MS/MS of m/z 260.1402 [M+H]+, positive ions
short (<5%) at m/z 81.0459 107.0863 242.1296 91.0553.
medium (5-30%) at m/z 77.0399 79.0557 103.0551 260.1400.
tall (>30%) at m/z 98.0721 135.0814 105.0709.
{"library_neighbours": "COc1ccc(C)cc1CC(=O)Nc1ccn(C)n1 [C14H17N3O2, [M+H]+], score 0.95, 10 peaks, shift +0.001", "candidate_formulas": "C9H20F3N3S (-0.3 ppm), C12H22NO3P (-3.1 ppm), C14H17N3O2 (+3.3 ppm), C8H19F2N3O4 (-5.6 ppm); 13 CHNOPSFCl formulas within 10 ppm", "formula": "C14H17N3O2", "precursor_ion": "C14H18N3O2+", "rdbe": "8", "groups": "amide; methoxy; benzene ring; pyrazole", "smiles": "COc1ccc(C)cc1CC(=O)Nc1cc(C)n[nH]1", "instrument": "Bruker timsTOF Pro 2", "collision_energy": "20/40/60 eV combined", "ccs": "163.3"}
